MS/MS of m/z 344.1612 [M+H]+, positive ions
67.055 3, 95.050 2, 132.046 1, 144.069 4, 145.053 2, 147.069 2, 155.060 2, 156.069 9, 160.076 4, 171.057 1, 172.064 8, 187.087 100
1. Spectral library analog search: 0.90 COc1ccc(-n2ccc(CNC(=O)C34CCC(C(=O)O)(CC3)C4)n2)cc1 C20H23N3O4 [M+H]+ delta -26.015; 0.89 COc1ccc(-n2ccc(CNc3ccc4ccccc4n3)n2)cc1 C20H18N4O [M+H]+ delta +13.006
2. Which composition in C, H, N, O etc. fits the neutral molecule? C18H21N3O4
3. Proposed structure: C1CC(C(=O)NCc2ccn(-c3ccc(OC)cc3)n2)CC1C(=O)O
4. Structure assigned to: rac-(1R,3S)-3-({[1-(4-methoxyphenyl)-1H-pyrazol-3-yl]methyl}carbamoyl)cyclopentane-1-carboxylic acid
5. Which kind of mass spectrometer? Bruker timsTOF Pro 2
6. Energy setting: 40 eV
7. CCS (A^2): 182.2
